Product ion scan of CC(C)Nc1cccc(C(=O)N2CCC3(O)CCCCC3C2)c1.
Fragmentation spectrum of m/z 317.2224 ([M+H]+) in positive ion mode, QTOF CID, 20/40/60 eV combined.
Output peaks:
30-100%: [92.050 [C6H6N+] 134.097 [C9H12N+] 162.092 [C10H12NO+] 299.213 [C19H27N2O+]]
5-30%: [65.039 [C5H5+] 317.223 [C19H29N2O2+]]
0-5%: [93.070 [C7H9+] 106.065 [C7H8N+] 119.074 [C8H9N+] 148.113 [C10H14N+] 203.118 [C12H15N2O+]]
